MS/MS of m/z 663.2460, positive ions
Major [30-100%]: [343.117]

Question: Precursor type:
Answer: [2M+Na]+
Question: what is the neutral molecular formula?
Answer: C18H16N4O2
Question: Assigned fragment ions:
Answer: 343.117 C18H16N4NaO2+
Question: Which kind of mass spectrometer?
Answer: Bruker timsTOF Pro 2
Question: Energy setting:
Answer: 40 eV
Question: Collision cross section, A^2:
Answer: 254.5
